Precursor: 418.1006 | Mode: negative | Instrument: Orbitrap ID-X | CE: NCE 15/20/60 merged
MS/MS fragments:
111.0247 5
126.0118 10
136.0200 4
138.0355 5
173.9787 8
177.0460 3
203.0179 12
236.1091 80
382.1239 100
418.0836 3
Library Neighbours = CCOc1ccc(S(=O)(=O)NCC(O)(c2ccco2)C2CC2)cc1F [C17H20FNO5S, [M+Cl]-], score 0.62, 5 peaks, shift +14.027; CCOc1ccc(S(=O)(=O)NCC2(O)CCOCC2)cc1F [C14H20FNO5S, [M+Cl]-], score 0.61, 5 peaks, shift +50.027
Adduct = [M+Cl]-
Neutral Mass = 383.1315
Candidate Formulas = C12H20ClF6N5 (+0.1 ppm), C16H24ClF2NO5 (+0.2 ppm), C20H19ClFN5 (-0.3 ppm), C17H22FN3O4S (-0.8 ppm), C10H19F2N9O3S (+3.2 ppm); 61 CHNOPSFCl formulas within 5 ppm
Formula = C17H22FN3O4S
Smiles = S(=O)(=O)(Nc1cnn(CC2CCOCC2)c1)c1ccc(OCC)c(F)c1
